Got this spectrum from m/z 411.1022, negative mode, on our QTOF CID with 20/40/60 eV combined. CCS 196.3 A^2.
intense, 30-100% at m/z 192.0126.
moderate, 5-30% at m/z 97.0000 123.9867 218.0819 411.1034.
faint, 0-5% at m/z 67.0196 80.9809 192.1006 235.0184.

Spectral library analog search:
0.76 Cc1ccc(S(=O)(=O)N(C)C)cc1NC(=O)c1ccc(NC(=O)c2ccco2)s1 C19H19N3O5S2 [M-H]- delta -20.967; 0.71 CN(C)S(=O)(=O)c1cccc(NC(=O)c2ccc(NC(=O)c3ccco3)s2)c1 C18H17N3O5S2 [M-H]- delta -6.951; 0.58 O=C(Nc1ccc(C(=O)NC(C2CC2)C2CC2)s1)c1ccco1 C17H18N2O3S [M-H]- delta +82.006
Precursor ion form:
[M-H]-
Exact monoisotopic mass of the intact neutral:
412.1093
MolecularFormula:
C21H20N2O5S
For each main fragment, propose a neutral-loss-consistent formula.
218.0819 C12H12NO3-; 192.0126 C9H6NO2S-; 123.9867 C5H2NOS-
Translate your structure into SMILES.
Cc1ccc(CC(CNC(=O)c2ccc(NC(=O)c3ccco3)s2)C(=O)O)cc1
